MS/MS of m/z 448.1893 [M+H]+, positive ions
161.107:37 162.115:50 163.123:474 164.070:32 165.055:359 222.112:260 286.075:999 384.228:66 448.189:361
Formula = C22H29N3O5S
Rdbe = 10
Smiles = COc1cc(OC)cc(C(=O)NCCCS(=O)(=O)N2CCN(c3ccccc3)CC2)c1
Instrument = Orbitrap ID-X
Collision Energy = NCE 20
